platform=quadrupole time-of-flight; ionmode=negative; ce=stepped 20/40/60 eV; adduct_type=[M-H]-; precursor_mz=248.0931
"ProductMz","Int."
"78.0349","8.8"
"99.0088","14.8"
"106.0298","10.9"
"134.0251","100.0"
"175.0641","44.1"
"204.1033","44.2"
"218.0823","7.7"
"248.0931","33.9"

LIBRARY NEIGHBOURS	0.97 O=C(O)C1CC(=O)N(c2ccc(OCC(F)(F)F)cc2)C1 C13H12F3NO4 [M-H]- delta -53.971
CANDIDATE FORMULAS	C13H15NO4 (+1.1 ppm), C11H17F2NOS (+1.9 ppm), C8H16ClN5O2 (+4.5 ppm), C14H16FNS (+6.5 ppm); 10 CHNOPSFCl formulas within 10 ppm
FORMULA	C13H15NO4
SMILES	CCOc1ccc(N2CC(C(=O)O)CC2=O)cc1
